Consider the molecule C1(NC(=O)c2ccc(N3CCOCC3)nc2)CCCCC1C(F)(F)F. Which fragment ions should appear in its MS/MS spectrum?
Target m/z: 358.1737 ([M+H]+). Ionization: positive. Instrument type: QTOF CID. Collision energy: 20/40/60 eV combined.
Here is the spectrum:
* 78.034;4% <C5H4N+>
* 119.061;7% <C7H7N2+>
* 120.045;3% <C7H6NO+>
* 121.041;2%
* 121.076;3% <C7H9N2+>
* 147.056;8% <C8H7N2O+>
* 149.071;4% <C8H9N2O+>
* 164.083;14%
* 208.108;3% <C10H14N3O2+>
* 314.148;26% <C15H19F3N3O+>
* 358.174;100% <C17H23F3N3O2+>
Ion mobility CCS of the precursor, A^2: 189.6
